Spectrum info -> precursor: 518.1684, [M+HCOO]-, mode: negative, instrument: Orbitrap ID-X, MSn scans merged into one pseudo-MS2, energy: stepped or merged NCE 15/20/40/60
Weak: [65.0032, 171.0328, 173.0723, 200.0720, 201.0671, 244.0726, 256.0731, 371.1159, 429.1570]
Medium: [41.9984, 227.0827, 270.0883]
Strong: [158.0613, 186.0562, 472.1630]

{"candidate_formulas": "C25H23N5O5 (+0.6 ppm), C19H34Cl2F5NS (-1.5 ppm), C20H32ClF3NO4P (-1.6 ppm); 130 CHNOPSFCl formulas within 5 ppm", "formula": "C25H23N5O5", "precursor_ion": "C26H24N5O7-", "smiles": "Cc1cc(-c2cc(C(=O)NCc3cccc(C4(C)NC(=O)NC4=O)c3)c3c(C)noc3n2)c(C)o1"}
